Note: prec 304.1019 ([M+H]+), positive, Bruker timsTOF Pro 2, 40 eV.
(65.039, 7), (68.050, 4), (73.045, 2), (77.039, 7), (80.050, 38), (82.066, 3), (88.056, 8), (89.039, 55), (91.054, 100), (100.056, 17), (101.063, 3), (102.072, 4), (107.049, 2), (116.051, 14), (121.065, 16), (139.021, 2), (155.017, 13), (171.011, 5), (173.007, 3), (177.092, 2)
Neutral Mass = 303.0941
Formula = C13H18FNO4S
Diagnostic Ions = 91.054 = benzyl/tropylium, 77.039 = phenyl
Rdbe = 5
Smiles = COCc1cccc(S(=O)(=O)N2CC(F)CC2CO)c1
